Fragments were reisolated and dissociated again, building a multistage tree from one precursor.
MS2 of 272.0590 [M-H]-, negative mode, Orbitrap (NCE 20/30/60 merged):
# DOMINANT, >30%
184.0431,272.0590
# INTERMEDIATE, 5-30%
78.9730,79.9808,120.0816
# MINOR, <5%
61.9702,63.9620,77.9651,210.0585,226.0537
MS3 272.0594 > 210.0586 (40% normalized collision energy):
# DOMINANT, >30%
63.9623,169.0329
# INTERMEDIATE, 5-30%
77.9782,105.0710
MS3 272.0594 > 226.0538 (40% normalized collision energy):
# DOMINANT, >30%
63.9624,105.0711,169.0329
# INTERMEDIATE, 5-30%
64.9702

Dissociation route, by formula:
C11H14NO5S- -(CH2O3)-> C10H12NO2S-
C11H14NO5S- -(CH2O2)-> C10H12NO3S-
Which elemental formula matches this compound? C11H15NO5S. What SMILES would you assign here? Cc1ccc(S(=O)(=O)NCC(O)C(=O)O)c(C)c1.
